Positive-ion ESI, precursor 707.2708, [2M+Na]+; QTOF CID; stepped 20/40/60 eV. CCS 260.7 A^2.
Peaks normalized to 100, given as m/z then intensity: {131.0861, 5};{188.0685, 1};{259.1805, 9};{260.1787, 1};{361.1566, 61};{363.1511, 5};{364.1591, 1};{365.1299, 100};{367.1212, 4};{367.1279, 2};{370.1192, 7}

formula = C19H22N2O2S
rdbe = 10
smiles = CNC(=O)c1ccc(CN(C)C(=O)c2cc3c(s2)CCCC3)cc1
name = N-methyl-N-{[4-(methylcarbamoyl)phenyl]methyl}-4,5,6,7-tetrahydro-1-benzothiophene-2-carboxamide
